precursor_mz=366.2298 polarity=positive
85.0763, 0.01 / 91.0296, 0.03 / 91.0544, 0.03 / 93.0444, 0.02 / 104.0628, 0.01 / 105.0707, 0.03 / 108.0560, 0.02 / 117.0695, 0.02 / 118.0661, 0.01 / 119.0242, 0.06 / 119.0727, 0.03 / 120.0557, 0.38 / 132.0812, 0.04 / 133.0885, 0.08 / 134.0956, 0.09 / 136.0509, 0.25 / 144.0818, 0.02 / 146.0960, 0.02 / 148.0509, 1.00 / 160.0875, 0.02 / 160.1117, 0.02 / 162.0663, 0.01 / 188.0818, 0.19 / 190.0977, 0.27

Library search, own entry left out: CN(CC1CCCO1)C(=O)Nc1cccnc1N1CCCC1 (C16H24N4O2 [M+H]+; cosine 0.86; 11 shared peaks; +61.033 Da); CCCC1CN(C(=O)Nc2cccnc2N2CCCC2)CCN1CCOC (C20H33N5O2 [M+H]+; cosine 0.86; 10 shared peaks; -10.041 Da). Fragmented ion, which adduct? [M+H]+. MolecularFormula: C21H27N5O. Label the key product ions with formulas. 190.0977 C10H12N3O+, 188.0818 C10H10N3O+, 148.0509 C7H6N3O+, 136.0509 C6H6N3O+, 134.0956 C9H12N+, 133.0885 C9H11N+, 120.0557 C6H6N3+, 119.0242 C6H3N2O+. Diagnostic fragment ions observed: 91.0544 = benzyl/tropylium. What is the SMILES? CN1CCN(C(=O)Nc2cccnc2N2CCCC2)C(c2ccccc2)C1. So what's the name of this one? 4-methyl-2-phenyl-N-[2-(pyrrolidin-1-yl)pyridin-3-yl]piperazine-1-carboxamide. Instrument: Bruker timsTOF Pro 2. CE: 60 eV. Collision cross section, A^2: 188.9.
